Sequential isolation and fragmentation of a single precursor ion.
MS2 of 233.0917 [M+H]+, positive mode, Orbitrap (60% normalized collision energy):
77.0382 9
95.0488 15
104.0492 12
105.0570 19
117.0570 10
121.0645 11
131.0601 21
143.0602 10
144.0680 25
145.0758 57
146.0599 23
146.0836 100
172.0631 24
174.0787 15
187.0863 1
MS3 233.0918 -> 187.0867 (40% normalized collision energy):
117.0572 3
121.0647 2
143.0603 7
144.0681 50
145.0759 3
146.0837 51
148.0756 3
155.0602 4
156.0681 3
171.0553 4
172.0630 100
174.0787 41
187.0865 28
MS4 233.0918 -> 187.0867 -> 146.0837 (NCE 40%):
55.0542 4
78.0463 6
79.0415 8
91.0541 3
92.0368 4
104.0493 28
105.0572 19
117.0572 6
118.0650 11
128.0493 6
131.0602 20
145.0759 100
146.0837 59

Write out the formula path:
C12H13N2O3+ -(CH2O2)-> C11H11N2O+ -(C2HO)-> C9H10N2+
From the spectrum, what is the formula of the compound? C12H12N2O3. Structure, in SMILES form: COc1ccc(-n2nc(C(=O)O)cc2C)cc1. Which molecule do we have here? 1-(4-methoxyphenyl)-5-methyl-1H-pyrazole-3-carboxylic acid.
